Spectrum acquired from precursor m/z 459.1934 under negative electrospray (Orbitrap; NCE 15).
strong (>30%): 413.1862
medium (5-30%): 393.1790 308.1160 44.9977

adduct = [M+HCOO]-
neutral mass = 414.1955
precursor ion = C24H28FN2O6-
fragments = 413.1862 C23H26FN2O4-
neutral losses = CH2O2 (formic acid from the adduct) to 413.1862
formula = C23H27FN2O4
rdbe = 11
class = Benzenoids > Benzene and substituted derivatives > Benzoic acids and derivatives
groups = amide; alcohol; benzene ring; aryl fluoride
smiles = CC(=O)Nc1c(F)cc(C(=O)NC2CCC(O)CC2)cc1OC(C)c1ccccc1
